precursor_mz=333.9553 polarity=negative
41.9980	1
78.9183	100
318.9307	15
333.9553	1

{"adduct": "[M-H]-", "neutral_mass": "334.9616", "formula": "C14H10BrNO2S", "precursor_ion": "C14H9BrNO2S-", "fragments": "318.9307 C13H6BrNO2S-, 78.9183 Br-", "neutral_losses": "CH3 (a methyl radical) to 318.9307", "groups": "phenol; methoxy; benzene ring; thiazole; aryl bromide", "smiles": "COc1cc(-c2nc3ccccc3s2)cc(Br)c1O", "name": "4-(1,3-benzothiazol-2-yl)-2-bromo-6-methoxyphenol", "instrument": "Orbitrap ID-X", "collision_energy": "45% (normalized)"}
